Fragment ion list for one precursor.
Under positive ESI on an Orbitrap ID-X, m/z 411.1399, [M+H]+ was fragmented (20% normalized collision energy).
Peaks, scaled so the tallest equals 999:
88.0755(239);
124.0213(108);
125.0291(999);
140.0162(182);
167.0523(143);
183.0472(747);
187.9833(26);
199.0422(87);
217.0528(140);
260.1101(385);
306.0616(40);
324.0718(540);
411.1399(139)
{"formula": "C19H26N2O4S2", "groups": "methoxy; tertiary amine; sulfonamide; benzene ring; morpholine; thiophene", "smiles": "C1CN(C(CNS(=O)(=O)c2cc(C)c(C)cc2OC)c2cccs2)CCO1"}
